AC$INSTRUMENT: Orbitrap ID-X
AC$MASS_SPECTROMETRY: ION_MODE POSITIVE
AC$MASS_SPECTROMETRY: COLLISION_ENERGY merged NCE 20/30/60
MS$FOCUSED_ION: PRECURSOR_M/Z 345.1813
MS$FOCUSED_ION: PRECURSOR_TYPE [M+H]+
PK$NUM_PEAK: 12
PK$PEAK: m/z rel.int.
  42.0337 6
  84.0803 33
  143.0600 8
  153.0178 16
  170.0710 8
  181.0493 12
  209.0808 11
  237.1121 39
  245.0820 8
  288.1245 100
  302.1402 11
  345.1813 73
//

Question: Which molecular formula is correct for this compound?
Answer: C20H20N6
Question: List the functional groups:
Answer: tertiary amine, benzene ring, piperazine, pyrimidine
Question: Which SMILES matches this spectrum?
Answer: CN1CCN(c2nc3ccccc3c3nc(-c4ccccc4)nn23)CC1
